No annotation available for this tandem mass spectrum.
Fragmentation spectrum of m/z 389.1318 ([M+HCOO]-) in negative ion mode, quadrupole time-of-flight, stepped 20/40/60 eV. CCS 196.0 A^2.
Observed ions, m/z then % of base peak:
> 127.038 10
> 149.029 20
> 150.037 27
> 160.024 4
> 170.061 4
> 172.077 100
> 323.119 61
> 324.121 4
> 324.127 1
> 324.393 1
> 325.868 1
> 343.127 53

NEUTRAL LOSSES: CH2O2 (formic acid from the adduct) to 343.127
FORMULA: C19H18F2N2O2
SMILES: CC(NC(=O)Cc1c(F)cccc1F)c1ccc2c(c1)CCC(=O)N2
NAME: 2-(2,6-difluorophenyl)-N-[1-(2-oxo-1,2,3,4-tetrahydroquinolin-6-yl)ethyl]acetamide
